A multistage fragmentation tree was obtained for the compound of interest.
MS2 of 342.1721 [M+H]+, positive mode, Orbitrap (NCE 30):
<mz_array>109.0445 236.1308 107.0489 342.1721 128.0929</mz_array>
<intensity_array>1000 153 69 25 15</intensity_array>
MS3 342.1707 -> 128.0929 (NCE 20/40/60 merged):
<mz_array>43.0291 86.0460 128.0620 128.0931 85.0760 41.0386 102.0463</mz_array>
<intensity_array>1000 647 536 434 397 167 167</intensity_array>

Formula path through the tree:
C18H21FN5O+ -(C14H11FO)-> C4H10N5+
formula	C18H20FN5O
smiles	CCCn1nnnc1NCc1ccccc1OCc1ccc(F)cc1
